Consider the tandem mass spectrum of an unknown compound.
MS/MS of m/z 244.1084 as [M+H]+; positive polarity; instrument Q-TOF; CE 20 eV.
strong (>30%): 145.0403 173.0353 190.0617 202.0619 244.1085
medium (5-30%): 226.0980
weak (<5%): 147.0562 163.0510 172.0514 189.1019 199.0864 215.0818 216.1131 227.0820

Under [M+H]+, neutral M equals 244.1084 - 1.0073 = 243.1011 Da.
The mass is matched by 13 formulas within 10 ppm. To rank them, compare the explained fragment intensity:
C13H13N3O2 +1.4 ppm, 100%
C5H15ClFN7O +0.2 ppm, 99%
C8H14ClN7 +4.9 ppm, 91%
C11H18NO3P -5.4 ppm, 73%
Most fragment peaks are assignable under C13H13N3O2, so it is kept (+1.4 ppm, RDBE 9).
Main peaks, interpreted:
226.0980 C13H12N3O+, loss of water (H2O)
202.0619 C10H8N3O2+, loss of C3H6
190.0617 C9H8N3O2+, loss of C4H6
173.0353 C9H5N2O2+, loss of C4H9N
145.0403 C8H5N2O+, loss of C5H9NO
Which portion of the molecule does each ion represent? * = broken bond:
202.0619 *CNC(=O)c1nc2ccccc2c(=O)[nH]1
190.0617 *NC(=O)c1nc2ccccc2c(=O)[nH]1
173.0353 *C(=O)c1nc2ccccc2c(=O)[nH]1
145.0403 *c1nc2ccccc2c(=O)[nH]1
Solution: N-(cyclopropylmethyl)-4-oxo-3,4-dihydroquinazoline-2-carboxamide (C13H13N3O2), SMILES O=C(NCC1CC1)c1nc2ccccc2c(=O)[nH]1.
